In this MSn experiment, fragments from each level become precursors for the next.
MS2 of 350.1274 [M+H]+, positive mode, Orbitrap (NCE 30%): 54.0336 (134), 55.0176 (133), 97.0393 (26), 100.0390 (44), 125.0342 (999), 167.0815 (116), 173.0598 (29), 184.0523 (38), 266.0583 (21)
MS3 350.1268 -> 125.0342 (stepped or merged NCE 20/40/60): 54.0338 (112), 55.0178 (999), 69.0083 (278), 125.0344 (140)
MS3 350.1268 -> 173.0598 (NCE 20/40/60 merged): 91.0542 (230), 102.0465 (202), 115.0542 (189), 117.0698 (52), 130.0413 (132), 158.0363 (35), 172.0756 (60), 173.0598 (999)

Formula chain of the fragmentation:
C17H21ClN3O3+ -(C12H16ClNO)-> C5H5N2O2+
C17H21ClN3O3+ -(C6H12ClN3O)-> C11H9O2+
{"formula": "C17H20ClN3O3", "smiles": "CC1CN(C(=O)CCc2nc(C(C)C)no2)c2cccc(Cl)c2O1", "name": "1-(8-chloro-2-methyl-3,4-dihydro-2H-1,4-benzoxazin-4-yl)-3-[3-(propan-2-yl)-1,2,4-oxadiazol-5-yl]propan-1-one"}
